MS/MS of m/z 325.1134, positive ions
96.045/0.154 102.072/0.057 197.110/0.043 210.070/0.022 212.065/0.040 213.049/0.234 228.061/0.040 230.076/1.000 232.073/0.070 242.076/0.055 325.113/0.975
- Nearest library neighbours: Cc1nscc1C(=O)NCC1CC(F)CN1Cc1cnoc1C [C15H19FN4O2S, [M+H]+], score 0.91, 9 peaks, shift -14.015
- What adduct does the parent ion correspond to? [M+H]+
- Formulas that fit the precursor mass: C14H17FN4O2S (+1.5 ppm), C13H19ClF6 (-5.6 ppm), C15H26Cl2OS (-6.2 ppm); 63 CHNOPSFCl formulas within 10 ppm
- What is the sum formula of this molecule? C14H17FN4O2S
- Report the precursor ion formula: C14H18FN4O2S+
- Which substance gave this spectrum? N-{[(2S,4S)-4-fluoro-1-[(5-methyl-1,2-oxazol-4-yl)methyl]pyrrolidin-2-yl]methyl}-1,2-thiazole-3-carboxamide
- Suggested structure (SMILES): Cc1oncc1CN1CC(F)CC1CNC(=O)c1ccsn1
- Instrument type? Bruker timsTOF Pro 2
- Collision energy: 20 eV
- CCS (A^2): 170.0
